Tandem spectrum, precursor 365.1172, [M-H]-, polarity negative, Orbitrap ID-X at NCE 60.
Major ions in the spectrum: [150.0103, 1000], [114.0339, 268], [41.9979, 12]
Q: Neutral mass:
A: 366.1247
Q: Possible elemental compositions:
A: C14H26ClF3O3S (+0.4 ppm), C20H19ClN4O (-0.7 ppm), C14H24Cl2F4N2 (-2.2 ppm); 58 CHNOPSFCl formulas within 5 ppm
Q: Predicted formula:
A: C20H19ClN4O
Q: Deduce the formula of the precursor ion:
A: C20H18ClN4O-
Q: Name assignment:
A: 5-CHLORO-N-[(1-PROPYL-1H-1,3-BENZODIAZOL-5-YL)METHYL]-1H-INDOLE-2-CARBOXAMIDE
Q: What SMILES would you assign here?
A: CCCn1cnc2cc(CNC(=O)c3cc4cc(Cl)ccc4[nH]3)ccc21
